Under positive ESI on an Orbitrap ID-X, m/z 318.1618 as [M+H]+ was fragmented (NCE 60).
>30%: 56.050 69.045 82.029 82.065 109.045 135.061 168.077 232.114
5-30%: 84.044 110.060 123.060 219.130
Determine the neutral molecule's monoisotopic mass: 317.1540. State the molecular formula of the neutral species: C17H20FN3O2. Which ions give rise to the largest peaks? 168.077 C7H10N3O2+, 135.061 C9H8F+, 56.050 C3H6N+. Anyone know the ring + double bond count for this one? 9. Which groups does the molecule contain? benzene ring; piperidine; pyrimidine; aryl fluoride. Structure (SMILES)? C1CC(c2cccc(F)c2)CCN1c1cc(=O)n(C)c(=O)n1C.
